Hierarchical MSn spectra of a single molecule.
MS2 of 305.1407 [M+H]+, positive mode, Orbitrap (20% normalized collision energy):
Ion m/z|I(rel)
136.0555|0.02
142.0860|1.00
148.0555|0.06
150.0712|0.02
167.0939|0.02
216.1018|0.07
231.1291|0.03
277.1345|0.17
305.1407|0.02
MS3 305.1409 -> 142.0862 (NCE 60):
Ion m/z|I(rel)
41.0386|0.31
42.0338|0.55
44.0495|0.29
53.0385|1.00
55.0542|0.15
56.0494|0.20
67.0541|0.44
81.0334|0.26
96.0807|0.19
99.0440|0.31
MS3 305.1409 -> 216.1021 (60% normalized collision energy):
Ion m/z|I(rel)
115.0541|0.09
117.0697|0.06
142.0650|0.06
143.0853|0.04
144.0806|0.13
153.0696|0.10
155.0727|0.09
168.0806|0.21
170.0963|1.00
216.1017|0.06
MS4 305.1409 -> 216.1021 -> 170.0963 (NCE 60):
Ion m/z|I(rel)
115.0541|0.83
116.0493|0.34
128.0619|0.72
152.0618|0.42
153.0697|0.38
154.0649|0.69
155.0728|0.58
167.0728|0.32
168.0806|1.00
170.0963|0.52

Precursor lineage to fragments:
C15H18FN4O2+ -(C8H6FN3)-> C7H12NO2+
Q: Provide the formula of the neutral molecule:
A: C15H17FN4O2
Q: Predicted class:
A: Triazoles
Q: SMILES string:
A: O=C(O)C1CCN(Cc2cnnn2-c2ccccc2F)CC1
